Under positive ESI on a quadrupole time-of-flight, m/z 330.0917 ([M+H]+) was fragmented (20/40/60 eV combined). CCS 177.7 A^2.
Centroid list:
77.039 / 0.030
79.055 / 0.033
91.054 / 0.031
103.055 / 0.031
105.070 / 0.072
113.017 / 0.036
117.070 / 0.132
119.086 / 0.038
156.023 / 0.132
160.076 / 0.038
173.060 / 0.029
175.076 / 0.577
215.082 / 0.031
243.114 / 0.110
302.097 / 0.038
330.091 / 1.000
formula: C16H15N3O3S
smiles: CCc1nnc(NC(=O)c2cc(=O)c3c(C)cc(C)cc3o2)s1
